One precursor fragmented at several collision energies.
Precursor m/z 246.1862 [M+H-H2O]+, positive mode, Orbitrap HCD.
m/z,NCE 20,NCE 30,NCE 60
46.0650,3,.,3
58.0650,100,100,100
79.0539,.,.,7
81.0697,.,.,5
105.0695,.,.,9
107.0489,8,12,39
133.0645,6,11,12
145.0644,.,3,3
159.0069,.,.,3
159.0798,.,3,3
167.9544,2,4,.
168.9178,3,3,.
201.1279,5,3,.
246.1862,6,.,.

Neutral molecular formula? C16H25NO2
Class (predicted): Organooxygen compounds / Alcohols and polyols
Known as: Desvenlafaxine
Structure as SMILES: CN(C)CC(c1ccc(O)cc1)C1(O)CCCCC1
